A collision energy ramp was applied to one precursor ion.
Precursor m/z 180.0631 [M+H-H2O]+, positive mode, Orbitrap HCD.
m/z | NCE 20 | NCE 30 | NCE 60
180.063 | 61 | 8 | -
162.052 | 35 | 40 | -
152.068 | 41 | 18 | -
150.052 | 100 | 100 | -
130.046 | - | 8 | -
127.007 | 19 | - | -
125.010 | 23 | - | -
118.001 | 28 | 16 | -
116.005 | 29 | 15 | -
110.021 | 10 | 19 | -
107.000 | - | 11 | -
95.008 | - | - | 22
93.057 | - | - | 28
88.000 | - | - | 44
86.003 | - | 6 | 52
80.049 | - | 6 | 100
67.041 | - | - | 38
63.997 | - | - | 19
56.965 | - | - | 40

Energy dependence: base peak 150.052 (C6H7F3N+) at low CE -> 80.049 (C5H6N+) at high CE.
Product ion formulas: 162.052 C7H7F3N+; 152.068 C6H9F3N+; 150.052 C6H7F3N+; 110.021 C3H3F3N+; 93.057 C6H7N+; 88.000 C3F2N+; 80.049 C5H6N+; 67.041 C4H5N+
Based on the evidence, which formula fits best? C7H10F3NO2
Structure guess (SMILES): O=C(O)C1CCN(CC(F)(F)F)C1
Which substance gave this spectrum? 1-(2,2,2-trifluoroethyl)pyrrolidine-3-carboxylic acid
